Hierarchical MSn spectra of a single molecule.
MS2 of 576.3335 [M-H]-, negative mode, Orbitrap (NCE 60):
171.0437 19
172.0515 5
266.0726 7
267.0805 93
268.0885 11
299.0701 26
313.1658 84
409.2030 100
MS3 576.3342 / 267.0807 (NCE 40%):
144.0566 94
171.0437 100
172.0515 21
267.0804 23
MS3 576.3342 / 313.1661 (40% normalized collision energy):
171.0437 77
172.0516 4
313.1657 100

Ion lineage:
C33H43FN5O3-, minus C16H22FNO gives C17H21N4O2-
- Give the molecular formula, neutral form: C33H44FN5O3
- Which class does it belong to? Benzenoids > Benzene and substituted derivatives > Benzoic acids and derivatives
- SMILES: CC(C)NC(=O)C1CCC(n2c(NC(=O)c3ccc(F)cc3)nc3ccc(CN4CCC(C(C)(C)O)CC4)cc32)CC1
- What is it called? Belizatinib
